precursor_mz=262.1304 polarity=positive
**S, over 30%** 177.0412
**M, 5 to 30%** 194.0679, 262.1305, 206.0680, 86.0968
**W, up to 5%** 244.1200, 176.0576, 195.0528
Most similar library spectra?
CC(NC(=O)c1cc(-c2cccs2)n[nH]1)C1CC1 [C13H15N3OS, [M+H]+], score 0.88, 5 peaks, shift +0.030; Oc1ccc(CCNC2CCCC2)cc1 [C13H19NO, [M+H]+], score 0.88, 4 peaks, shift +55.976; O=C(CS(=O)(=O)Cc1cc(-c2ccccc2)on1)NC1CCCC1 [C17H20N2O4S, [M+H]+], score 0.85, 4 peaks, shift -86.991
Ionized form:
[M+H]+
Formulas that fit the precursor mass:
C12H15N5O2 (+2.1 ppm), C9H16FN5O3 (-2.3 ppm), C6H17F2N5O4 (-6.7 ppm), C7H15F4N5O (+7.1 ppm), C11H19NO6 (+7.2 ppm); 11 CHNOPSFCl formulas within 10 ppm
Identify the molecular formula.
C12H15N5O2
SMILES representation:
Cn1cnc2c(C(=O)NC3CC3(C)C)n[nH]c2c1=O
Compound:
N-[(1S)-2,2-dimethylcyclopropyl]-6-methyl-7-oxo-1H,6H,7H-pyrazolo[4,3-d]pyrimidine-3-carboxamide
Instrument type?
Bruker timsTOF Pro 2
CE:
20 eV
Collision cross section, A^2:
159.1
